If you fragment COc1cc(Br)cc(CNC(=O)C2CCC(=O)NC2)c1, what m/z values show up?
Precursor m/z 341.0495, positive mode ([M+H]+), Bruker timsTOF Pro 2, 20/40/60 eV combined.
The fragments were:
Dominant (over 30%) | 198.976 [C8H8BrO+]	341.049 [C14H18BrN2O3+]
Intermediate (5 to 30%) | 89.039 [C7H5+]	90.047 [C7H6+]	91.055 [C7H7+]	168.965 [C7H6Br+]	216.003 [C8H11BrNO+]	312.024 [C13H15BrNO3+]
Minor (up to 5%) | 98.061 [C5H8NO+]	105.034 [C7H5O+]	120.057 [C8H8O+]	126.055 [C6H8NO2+]	228.002 [C9H11BrNO+]
